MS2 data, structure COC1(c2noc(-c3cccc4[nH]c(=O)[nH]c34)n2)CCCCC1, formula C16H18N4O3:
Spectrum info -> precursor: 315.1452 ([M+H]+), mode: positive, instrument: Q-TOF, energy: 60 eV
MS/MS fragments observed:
105.045 100 C6H5N2+
81.070 52 C6H9+
133.040 30 C7H5N2O+
161.035 26
79.054 23 C6H7+
113.096 12 C7H13O+
78.034 9
77.039 5 C6H5+
71.049 4 C4H7O+
106.029 3
